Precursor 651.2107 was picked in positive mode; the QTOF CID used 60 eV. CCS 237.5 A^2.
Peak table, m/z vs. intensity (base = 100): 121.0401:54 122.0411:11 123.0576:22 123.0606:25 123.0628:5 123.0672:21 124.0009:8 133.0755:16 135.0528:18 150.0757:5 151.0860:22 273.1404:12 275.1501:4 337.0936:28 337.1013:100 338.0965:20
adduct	[2M+Na]+
formula	C14H19FN2O3S
fragments	135.0528 C5H8N2NaO+, 123.0606 C8H8F+
smiles	CCC1C(=O)NCCN1S(=O)(=O)Cc1ccc(C)cc1F
